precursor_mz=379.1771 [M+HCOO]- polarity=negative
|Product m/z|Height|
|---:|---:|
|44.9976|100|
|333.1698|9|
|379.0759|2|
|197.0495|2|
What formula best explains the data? C20H22N4O. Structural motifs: amide, nitrile, benzene ring, pyridine, pyrrolidine. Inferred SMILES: N#Cc1ccc(CCC(=O)NCC2CCCN2c2ccccn2)cc1. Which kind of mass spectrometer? Orbitrap ID-X. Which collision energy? NCE 20.
